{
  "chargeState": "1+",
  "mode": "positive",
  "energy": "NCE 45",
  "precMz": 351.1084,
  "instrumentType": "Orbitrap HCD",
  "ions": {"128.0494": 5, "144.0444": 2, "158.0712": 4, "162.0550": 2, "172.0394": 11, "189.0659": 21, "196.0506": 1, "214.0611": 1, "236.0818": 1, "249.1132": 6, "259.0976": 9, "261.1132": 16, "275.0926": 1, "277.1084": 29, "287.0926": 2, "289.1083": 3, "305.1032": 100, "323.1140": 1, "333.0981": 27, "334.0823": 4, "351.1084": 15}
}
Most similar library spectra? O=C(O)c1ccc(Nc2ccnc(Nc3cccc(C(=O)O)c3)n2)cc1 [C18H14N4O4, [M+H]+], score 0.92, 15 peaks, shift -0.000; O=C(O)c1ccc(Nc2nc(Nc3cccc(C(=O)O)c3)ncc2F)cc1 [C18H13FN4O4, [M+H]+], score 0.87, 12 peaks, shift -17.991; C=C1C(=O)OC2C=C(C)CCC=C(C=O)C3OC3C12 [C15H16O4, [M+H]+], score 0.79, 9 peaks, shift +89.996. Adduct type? [M+H]+. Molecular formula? C18H14N4O4. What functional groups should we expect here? carboxylic acid; aniline nitrogen; benzene ring; pyrimidine. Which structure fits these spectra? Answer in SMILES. O=C(O)c1cccc(Nc2ccnc(Nc3cccc(C(=O)O)c3)n2)c1.
